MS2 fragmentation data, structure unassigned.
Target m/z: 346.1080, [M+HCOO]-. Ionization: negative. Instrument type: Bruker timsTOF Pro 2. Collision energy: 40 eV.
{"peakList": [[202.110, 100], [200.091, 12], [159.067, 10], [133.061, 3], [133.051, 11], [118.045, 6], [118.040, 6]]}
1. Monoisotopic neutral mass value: 301.1110
2. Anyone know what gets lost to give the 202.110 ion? C4H4N2O2S
3. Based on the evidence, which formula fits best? C13H15N7S
4. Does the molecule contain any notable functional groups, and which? tertiary amine; pyrrolidine; imidazole
5. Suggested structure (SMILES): c1cn2nc(NC3CCN(Cc4csnn4)C3)ccc2n1
